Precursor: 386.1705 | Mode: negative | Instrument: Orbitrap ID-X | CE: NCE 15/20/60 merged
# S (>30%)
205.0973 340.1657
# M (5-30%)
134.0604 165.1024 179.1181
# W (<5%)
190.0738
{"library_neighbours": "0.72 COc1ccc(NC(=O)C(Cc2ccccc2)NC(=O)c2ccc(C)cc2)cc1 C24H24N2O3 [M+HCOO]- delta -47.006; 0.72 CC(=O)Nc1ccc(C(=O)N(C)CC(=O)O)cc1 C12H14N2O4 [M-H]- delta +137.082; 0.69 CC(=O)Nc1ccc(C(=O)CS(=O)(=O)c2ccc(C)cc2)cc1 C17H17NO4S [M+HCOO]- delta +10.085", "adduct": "[M+HCOO]-", "neutral_mass": "341.1739", "formula": "C19H23N3O3", "fragments": "340.1657 C19H22N3O3-; 205.0973 C11H13N2O2-; 134.0604 C8H8NO-", "rdbe": "10", "groups": "amide, ketone, benzene ring, pyrimidine", "smiles": "CC(=O)c1cccc(NC(=O)Cn2c(C)nc(C(C)(C)C)cc2=O)c1"}
